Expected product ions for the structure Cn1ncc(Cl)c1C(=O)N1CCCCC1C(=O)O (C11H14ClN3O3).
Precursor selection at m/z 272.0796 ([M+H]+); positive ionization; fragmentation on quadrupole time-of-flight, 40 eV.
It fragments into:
STRONG: m/z 84.0813	143.0010
MEDIUM: m/z 75.9956	117.0218	128.0710
WEAK: m/z 87.9954	90.0111
